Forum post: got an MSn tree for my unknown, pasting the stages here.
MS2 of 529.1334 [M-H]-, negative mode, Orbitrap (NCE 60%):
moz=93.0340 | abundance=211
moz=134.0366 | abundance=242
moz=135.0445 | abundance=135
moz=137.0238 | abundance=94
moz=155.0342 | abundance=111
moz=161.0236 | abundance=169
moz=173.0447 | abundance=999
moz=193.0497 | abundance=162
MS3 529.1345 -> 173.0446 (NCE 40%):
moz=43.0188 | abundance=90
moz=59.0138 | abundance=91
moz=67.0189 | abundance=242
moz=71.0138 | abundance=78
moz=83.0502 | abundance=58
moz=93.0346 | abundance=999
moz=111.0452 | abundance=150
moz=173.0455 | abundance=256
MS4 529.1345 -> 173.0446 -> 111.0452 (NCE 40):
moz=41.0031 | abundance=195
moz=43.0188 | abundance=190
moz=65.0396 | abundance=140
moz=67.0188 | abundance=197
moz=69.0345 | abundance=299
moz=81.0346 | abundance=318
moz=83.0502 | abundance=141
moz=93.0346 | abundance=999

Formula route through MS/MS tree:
C26H25O12- -(C19H16O7)-> C7H9O5- -(CH2O3)-> C6H7O2-
formula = C26H26O12
class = Organooxygen compounds
np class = Shikimates and Phenylpropanoids / Phenylpropanoids (C6-C3)
name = 4-Caffeoyl-5-feruloylquinic acid
smiles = COc1cc(C=CC(=O)OC2CC(O)(C(=O)O)CC(O)C2OC(=O)C=Cc2ccc(O)c(O)c2)ccc1O
